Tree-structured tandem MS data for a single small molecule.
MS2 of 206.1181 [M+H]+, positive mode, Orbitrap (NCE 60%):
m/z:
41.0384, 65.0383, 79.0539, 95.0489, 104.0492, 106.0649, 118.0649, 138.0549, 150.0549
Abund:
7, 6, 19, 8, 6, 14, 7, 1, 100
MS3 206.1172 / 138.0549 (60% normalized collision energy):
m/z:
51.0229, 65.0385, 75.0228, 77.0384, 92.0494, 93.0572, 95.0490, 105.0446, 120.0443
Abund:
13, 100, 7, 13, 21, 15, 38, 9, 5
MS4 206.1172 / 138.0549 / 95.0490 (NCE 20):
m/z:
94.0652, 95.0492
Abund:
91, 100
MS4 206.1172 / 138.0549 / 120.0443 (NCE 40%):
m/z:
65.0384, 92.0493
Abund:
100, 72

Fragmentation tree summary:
C12H16NO2+, minus C5H8 gives C7H8NO2+, minus CHNO gives C6H7O+
C12H16NO2+, minus C5H8 gives C7H8NO2+, minus H2O gives C7H6NO+
What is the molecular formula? C12H15NO2
Any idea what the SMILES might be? C1CCCCN1c1ccc(C(=O)O)cc1
